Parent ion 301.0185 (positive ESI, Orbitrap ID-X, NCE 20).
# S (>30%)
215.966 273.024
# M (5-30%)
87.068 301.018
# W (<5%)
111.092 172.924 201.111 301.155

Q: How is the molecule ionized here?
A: [M+H]+
Q: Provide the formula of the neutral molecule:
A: C11H13BrN2O3
Q: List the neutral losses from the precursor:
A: CO (carbon monoxide) to 273.024
Q: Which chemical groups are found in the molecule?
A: amide, lactam, piperazine, furan, aryl bromide
Q: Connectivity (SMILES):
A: C(C)C1C(=O)NCCN1C(=O)c1ccc(Br)o1
